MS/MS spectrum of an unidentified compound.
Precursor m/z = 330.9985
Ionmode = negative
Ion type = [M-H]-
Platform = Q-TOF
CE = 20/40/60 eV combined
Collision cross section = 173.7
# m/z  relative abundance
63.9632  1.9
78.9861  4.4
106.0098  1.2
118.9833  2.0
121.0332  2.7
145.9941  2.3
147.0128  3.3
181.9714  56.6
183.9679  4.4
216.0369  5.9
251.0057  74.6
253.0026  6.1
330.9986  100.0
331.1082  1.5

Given [M-H]-, one obtains M = 330.9985 + 1.0073 = 332.0058 Da.
Taking C12H13ClN2O3S2 from the 120 candidates at 10 ppm (+0.5 ppm error, RDBE 7).
Proposed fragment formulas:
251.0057 C11H8ClN2OS-, loss of CH4O2S
216.0369 C11H8N2OS-, loss of CH4ClO2S
181.9714 C7H3ClN2S-, loss of C5H9O3S
147.0128 C5H7O3S-, loss of C7H5ClN2S
78.9861 CH3O2S-, loss of C11H9ClN2OS
Product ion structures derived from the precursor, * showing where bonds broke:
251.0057 *C(C)(C)C(=O)Nc1nc2ccc(Cl)cc2s1
216.0369 *c1ccc2nc(NC(=O)C(*)(C)C)sc2c1
181.9714 *Nc1nc2ccc(Cl)cc2s1
147.0128 *C(=O)C(C)(C)S(C)(=O)=O
Answer: N-(6-chloro-1,3-benzothiazol-2-yl)-2-methanesulfonyl-2-methylpropanamide; C12H13ClN2O3S2; CC(C)(C(=O)Nc1nc2ccc(Cl)cc2s1)S(C)(=O)=O
